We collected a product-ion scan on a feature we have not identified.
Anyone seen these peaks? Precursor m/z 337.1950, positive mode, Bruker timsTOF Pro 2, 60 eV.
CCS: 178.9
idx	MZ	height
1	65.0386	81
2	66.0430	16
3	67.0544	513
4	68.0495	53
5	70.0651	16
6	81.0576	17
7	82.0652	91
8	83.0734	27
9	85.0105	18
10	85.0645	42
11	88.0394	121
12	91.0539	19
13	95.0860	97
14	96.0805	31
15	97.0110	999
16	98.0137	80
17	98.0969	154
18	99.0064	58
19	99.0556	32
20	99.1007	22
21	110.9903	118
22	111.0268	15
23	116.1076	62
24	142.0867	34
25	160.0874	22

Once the [M+H]+ adduct is accounted for, M = 337.1950 - 1.0073 = 336.1877 Da.
Tolerance 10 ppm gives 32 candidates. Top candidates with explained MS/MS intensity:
C15H29FN2O3S -1.7 ppm, 88%
C18H28N2O2S +1.7 ppm, 93%
C13H29ClN6S +4.3 ppm, 83%
C11H25FN8OS +6.3 ppm, 88%
C14H24N8S +9.7 ppm, 81%
Given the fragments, C18H28N2O2S is the most plausible formula (+1.7 ppm; RDBE 6).
With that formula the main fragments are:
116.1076 C6H14NO+, loss of C12H15NOS
98.0969 C6H12N+, loss of C12H17NO2S
97.0110 C5H5S+, loss of C13H24N2O2
95.0860 C7H11+, loss of C11H18N2O2S
85.0645 C5H9O+, loss of C13H20N2OS
82.0652 C5H8N+, loss of C13H21NO2S
68.0495 C4H6N+, loss of C14H23NO2S
67.0544 C5H7+, loss of C13H22N2O2S
65.0386 C5H5+, loss of C13H24N2O2S
Portions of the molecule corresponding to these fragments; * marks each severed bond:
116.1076 *N(C)CC1CC(O)C1
98.0969 *C1CC(CN(*)C)C1
95.0860 *CC1(*)CCCCC1
85.0645 *CC1CC(O)C1
The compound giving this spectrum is 3-[(3-hydroxycyclobutyl)methyl]-3-methyl-1-{[1-(thiophen-2-yl)cyclohexyl]methyl}urea, C18H28N2O2S, SMILES CN(CC1CC(O)C1)C(=O)NCC1(c2cccs2)CCCCC1.
